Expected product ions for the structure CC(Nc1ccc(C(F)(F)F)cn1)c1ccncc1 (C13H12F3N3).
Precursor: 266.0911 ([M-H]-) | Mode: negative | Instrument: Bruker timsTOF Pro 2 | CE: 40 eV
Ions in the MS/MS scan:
tall, >30%: 78.0350 [C5H4N-]	126.0163 [C6H2F2N-]	146.0227 [C6H3F3N-]	147.0363 [C8H4FN2-]	160.0378 [C7H5F3N-]	161.0327 [C6H4F3N2-]	167.0431 [C8H5F2N2-]	187.0485 [C8H6F3N2-]	251.0679 [C12H8F3N3-] | medium, 5-30%: 100.0197 [C7H2N-]	106.0094 [C6HFN-]	114.0150	122.0405	153.0265 [C7H3F2N2-]	159.0161 [C6H2F3N2-]	185.0513	203.0414	205.0580	205.0628	246.0857 [C13H10F2N3-]
